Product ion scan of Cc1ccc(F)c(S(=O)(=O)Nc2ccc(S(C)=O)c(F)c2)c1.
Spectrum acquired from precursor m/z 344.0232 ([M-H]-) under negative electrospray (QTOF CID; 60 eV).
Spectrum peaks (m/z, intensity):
| m/z | rel. int. |
|---|---|
| 89.040 | 3 |
| 89.042 | 16 |
| 89.044 | 10 |
| 109.046 | 100 |
| 173.003 | 4 |
